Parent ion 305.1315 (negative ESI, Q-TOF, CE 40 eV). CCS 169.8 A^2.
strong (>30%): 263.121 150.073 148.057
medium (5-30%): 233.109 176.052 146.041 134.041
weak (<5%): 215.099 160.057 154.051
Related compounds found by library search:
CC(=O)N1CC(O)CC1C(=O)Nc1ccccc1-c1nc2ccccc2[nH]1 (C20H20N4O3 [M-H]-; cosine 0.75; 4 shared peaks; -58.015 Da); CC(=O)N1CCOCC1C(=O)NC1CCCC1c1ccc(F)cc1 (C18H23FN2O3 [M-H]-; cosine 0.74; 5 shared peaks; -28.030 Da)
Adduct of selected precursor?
[M-H]-
Exact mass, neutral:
306.1380
Which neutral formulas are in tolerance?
C16H19FN2O3 (+2.6 ppm), C15H24ClFO3 (-3.3 ppm), C16H22N2O2S (-4.6 ppm); 33 CHNOPSFCl formulas within 10 ppm
What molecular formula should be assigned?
C16H19FN2O3
double_bond_equivalents:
8
Give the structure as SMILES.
CC(=O)N1CCOCC1C(=O)Nc1ccc(C2CC2)c(F)c1
